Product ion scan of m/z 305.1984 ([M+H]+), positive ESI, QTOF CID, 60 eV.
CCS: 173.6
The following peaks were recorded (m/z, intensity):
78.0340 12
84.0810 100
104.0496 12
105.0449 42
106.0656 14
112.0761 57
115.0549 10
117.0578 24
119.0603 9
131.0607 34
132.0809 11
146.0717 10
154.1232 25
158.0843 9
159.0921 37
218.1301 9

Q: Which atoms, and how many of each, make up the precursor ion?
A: C16H25N4O2+
Q: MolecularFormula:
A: C16H24N4O2
Q: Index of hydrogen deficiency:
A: 7
Q: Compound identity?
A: 6-(3-butanamidopiperidin-1-yl)-N-methylpyridine-2-carboxamide
Q: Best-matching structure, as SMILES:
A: CCCC(=O)NC1CCCN(c2cccc(C(=O)NC)n2)C1
